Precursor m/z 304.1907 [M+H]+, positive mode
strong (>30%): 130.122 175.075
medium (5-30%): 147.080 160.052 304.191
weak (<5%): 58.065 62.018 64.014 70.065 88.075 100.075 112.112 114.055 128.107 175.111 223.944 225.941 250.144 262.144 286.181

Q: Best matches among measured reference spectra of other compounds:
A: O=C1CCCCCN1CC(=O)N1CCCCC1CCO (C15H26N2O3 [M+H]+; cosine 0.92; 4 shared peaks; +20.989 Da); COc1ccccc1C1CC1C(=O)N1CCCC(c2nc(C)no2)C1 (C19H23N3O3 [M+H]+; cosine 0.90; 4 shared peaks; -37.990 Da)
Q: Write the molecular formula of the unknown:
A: C18H25NO3
Q: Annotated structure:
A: COc1ccc(C2CC2C(=O)N2CCC(C)OC(C)C2)cc1
Q: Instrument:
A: Orbitrap ID-X
Q: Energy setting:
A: NCE 20%
